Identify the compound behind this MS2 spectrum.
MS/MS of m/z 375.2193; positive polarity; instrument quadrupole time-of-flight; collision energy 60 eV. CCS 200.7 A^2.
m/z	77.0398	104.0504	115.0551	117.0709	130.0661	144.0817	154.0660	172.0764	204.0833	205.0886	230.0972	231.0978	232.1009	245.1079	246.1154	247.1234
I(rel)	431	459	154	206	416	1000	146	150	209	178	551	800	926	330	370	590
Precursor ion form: [M+H]+
The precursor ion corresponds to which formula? C23H27N4O+
What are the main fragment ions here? 247.1234 C17H15N2+; 246.1154 C17H14N2+; 232.1009 C16H12N2+; 230.0972 C17H12N+; 77.0398 C6H5+
MolecularFormula: C23H26N4O
Which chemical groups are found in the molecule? amide; secondary amine; benzene ring; pyrrolidine; pyrazole
Please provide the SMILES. Cc1ccc(-c2nn(-c3ccccc3)cc2C(=O)N(C)C2CCNC2)c(C)c1
